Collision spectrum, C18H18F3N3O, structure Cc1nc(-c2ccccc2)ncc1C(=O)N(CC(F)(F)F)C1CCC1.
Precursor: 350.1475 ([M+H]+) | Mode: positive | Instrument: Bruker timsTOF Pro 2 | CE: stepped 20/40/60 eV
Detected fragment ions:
66.0340 [4]
94.0292 [23]
96.0449 [5]
104.0499 [5]
115.0547 [3]
142.0658 [8]
169.0765 [8]
197.0718 [51]
199.0863 [8]
202.0478 [4]
296.1012 [5]
350.1487 [100]
